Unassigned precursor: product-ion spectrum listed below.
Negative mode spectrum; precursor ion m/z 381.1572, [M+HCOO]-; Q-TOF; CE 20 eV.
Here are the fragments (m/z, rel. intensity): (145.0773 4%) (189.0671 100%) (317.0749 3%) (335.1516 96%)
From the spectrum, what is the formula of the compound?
C19H20N4O2
Annotation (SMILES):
CN(Cc1cccc(C#N)c1)C(=O)NCCc1cccc(C(N)=O)c1
Library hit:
3-[2-({[(3-cyanophenyl)methyl](methyl)carbamoyl}amino)ethyl]benzamide
